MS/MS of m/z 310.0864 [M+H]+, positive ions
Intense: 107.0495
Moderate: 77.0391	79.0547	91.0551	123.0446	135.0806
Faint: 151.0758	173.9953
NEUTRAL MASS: 309.0783
CANDIDATE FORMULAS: C12H13FN5O2P (+0.1 ppm), C13H12F5NO2 (+1.0 ppm), C13H15N3O4S (+2.6 ppm), C10H13F6NO3 (-2.7 ppm), C11H12FN7OS (-5.4 ppm); 57 CHNOPSFCl formulas within 10 ppm
FORMULA: C13H15N3O4S
FRAGMENTS: 135.0806 C9H11O+, 107.0495 C7H7O+, 91.0551 C7H7+, 79.0547 C6H7+, 77.0391 C6H5+
SMILES: CCOc1ccc(S(=O)(=O)Nc2ccc(O)nn2)c(C)c1
INSTRUMENT: Bruker timsTOF Pro 2
COLLISION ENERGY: 40 eV
CCS: 172.6
